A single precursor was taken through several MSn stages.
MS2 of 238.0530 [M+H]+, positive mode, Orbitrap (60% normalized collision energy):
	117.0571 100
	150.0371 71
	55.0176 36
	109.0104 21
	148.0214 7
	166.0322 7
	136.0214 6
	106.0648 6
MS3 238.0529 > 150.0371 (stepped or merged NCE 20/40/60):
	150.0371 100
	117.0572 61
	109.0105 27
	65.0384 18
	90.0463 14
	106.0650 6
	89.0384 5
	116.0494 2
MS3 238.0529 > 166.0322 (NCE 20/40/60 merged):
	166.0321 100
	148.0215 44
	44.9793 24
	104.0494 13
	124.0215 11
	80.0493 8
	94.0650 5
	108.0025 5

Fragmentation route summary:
C11H12NO3S+ -(C3H4O3)-> C8H8NS+
C11H12NO3S+ -(C3H4O2)-> C8H8NOS+
- What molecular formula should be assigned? C11H11NO3S
- Compound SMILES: S1CC(=O)N(CCC(=O)O)c2ccccc21
